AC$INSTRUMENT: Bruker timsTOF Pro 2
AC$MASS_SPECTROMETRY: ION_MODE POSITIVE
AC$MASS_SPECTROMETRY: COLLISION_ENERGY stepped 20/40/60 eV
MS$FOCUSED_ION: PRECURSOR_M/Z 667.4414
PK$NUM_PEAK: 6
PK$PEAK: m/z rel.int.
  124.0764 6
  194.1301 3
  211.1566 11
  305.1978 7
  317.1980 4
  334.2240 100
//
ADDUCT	[2M+H]+
NEUTRAL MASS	333.2165
FORMULA	C17H27N5O2
PRECURSOR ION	C34H55N10O4+
SMILES	[nH]1nc(CC2CCCCC2NC(=O)C=C2CCNCC2)n(C)c1=O
